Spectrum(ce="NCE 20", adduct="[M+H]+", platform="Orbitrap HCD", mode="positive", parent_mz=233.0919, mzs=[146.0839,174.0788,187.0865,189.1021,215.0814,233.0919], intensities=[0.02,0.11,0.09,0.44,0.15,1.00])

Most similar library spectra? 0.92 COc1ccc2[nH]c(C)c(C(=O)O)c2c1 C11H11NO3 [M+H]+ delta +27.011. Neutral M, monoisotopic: 232.0848. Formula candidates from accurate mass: C10H14F2N2S (+0.2 ppm), C12H12N2O3 (-0.7 ppm), C9H16ClF3O (+1.9 ppm), C8H16F3O2P (+2.7 ppm), C7H13ClN6O (+3.0 ppm); 8 CHNOPSFCl formulas within 5 ppm. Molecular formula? C12H12N2O3. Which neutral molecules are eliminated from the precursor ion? H2O (water) to 215.0814; CO2 (carbon dioxide) to 189.1021. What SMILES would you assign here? COc1ccc(-n2nc(C(=O)O)cc2C)cc1.
